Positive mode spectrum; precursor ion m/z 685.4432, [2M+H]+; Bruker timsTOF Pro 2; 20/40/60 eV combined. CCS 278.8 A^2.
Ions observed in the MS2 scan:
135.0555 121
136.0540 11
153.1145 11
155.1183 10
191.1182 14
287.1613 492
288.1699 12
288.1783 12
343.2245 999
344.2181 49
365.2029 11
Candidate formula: C18H26N6O. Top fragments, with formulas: 343.2245 C18H27N6O+; 287.1613 C14H19N6O+; 135.0555 C7H7N2O+. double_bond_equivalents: 9. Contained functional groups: amide; pyrazole. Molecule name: 1-tert-butyl-N-(5-cyclopentyl-4H-1,2,4-triazol-3-yl)-5-cyclopropyl-1H-pyrazole-3-carboxamide. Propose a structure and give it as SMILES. CC(C)(C)n1nc(C(=O)Nc2nnc(C3CCCC3)[nH]2)cc1C1CC1.
